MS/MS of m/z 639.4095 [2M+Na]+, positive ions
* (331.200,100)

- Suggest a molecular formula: C17H28N2O3
- Write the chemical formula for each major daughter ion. 331.200 C17H28N2NaO3+
- MS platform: Bruker timsTOF Pro 2
- Energy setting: 40 eV
- Collision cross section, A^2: 255.7
